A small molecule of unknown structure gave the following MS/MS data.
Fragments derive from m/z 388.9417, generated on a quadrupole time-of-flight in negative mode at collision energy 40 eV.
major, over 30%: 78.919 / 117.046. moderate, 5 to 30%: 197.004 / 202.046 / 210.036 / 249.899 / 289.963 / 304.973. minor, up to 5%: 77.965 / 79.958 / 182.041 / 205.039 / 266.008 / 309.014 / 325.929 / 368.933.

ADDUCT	[M-H]-
NEUTRAL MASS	389.9485
PRECURSOR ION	C13H8BrF2N2O3S-
FRAGMENTS	368.933 C13H7BrFN2O3S-, 309.014 C13H7F2N2O3S-, 117.046 C7H5N2-, 79.958 O3S-, 78.919 Br-, 77.965 NO2S-
NEUTRAL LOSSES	FH (hydrogen fluoride) to 368.933, BrH (hydrogen bromide) to 309.014
DIAGNOSTIC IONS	78.919 = bromide
FORMULA	C13H9BrF2N2O3S
RDBE	9
GROUPS	amide; aniline nitrogen; sulfonamide; benzene ring; aryl fluoride; aryl bromide
SMILES	NC(=O)c1ccccc1NS(=O)(=O)c1c(F)cc(F)cc1Br
